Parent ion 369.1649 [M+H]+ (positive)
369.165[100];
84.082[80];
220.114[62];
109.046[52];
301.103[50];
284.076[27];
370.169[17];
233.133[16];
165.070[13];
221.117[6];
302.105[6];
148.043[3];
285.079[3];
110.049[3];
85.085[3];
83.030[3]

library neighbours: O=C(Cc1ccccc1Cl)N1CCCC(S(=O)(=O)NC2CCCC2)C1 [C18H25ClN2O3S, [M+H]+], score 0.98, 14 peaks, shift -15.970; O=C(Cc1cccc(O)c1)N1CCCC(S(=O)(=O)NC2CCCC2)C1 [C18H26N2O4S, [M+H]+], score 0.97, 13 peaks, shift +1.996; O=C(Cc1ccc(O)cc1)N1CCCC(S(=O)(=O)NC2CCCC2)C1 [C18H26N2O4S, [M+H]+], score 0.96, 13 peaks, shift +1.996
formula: C18H25FN2O3S
fragments: 220.114 C13H15FNO+, 109.046 C7H6F+, 84.082 C5H10N+
diagnostic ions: 109.046 = fluorobenzyl, 84.082 = tetrahydropyridinium (piperidine type)
smiles: O=C(Cc1ccc(F)cc1)N1CCCC(S(=O)(=O)NC2CCCC2)C1
instrument: Bruker timsTOF Pro 2
collision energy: stepped 20/40/60 eV
ccs: 185.6
